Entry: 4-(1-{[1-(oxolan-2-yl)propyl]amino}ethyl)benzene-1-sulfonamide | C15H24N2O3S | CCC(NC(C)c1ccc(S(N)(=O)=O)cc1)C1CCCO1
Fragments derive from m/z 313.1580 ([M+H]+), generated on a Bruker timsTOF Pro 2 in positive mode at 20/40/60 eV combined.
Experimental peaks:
strong (>30%): 103.0544 [C8H7+] 113.0965 [C7H13O+] 120.0812 [C8H10N+] 121.0652 [C8H9O+] 130.1233 [C7H16NO+] 184.0437 [C8H10NO2S+] 313.1588 [C15H25N2O3S+]
medium (5-30%): 71.0492 [C4H7O+]
